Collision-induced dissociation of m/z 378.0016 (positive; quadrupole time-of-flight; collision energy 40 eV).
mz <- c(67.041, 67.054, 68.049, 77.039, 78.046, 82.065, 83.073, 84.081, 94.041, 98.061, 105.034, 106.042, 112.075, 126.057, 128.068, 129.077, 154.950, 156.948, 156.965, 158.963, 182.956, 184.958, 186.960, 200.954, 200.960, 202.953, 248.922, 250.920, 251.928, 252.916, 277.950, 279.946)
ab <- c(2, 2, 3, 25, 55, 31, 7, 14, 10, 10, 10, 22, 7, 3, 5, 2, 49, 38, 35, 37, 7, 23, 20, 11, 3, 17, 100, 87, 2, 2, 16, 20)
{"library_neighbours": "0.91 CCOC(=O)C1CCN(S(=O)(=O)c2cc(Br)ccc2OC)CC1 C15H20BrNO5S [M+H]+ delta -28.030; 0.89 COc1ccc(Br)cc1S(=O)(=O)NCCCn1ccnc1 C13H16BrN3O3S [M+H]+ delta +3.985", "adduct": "[M+H]+", "neutral_mass": "376.9933", "formula": "C13H16BrNO5S", "precursor_ion": "C13H17BrNO5S+", "fragments": "248.922 C7H6BrO3S+, 154.950 C6H4Br+, 78.046 C6H6+", "groups": "carboxylic acid; methoxy; sulfonamide; benzene ring; piperidine; aryl bromide", "name": "1-(5-bromo-2-methoxybenzenesulfonyl)piperidine-4-carboxylic acid", "smiles": "COc1ccc(Br)cc1S(=O)(=O)N1CCC(C(=O)O)CC1"}
